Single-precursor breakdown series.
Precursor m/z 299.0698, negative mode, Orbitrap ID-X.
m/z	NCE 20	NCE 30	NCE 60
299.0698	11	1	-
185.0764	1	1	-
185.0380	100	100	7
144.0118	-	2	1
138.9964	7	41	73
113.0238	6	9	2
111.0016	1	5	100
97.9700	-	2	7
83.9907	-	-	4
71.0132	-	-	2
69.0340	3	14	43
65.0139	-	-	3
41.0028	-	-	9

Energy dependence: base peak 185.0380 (C7H9N2O2S-) at low CE -> 111.0016 (C4H3N2S-) at high CE.
What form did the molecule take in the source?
[M-H]-
Major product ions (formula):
185.0380 C7H9N2O2S-, 111.0016 C4H3N2S-, 69.0340 C4H5O-
State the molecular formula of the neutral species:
C12H16N2O5S
Structure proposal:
CCOC(=O)c1sc(NC(=O)CCCC(=O)O)nc1C
